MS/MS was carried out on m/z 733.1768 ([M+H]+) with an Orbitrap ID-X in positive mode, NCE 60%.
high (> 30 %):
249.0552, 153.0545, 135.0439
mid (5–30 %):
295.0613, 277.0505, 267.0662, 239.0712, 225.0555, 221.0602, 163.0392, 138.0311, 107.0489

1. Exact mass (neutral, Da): 732.1690
2. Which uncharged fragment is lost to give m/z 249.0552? C21H24O13
3. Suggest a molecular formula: C37H32O16
4. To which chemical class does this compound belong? 2-arylbenzofuran flavonoids
5. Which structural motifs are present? carboxylic acid, ester, phenol, methoxy, benzene ring
6. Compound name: 9'-Methyl lithospermate B
7. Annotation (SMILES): COC(=O)C(Cc1ccc(O)c(O)c1)OC(=O)C=Cc1ccc(O)c2c1C(C(=O)OC(Cc1ccc(O)c(O)c1)C(=O)O)C(c1ccc(O)c(O)c1)O2
